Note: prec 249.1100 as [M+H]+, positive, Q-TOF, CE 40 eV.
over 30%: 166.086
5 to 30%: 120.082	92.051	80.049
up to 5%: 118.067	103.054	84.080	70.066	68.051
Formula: C10H12N6O2
Smiles: O=C(O)C1CCCN(c2ccc3nnnn3n2)C1
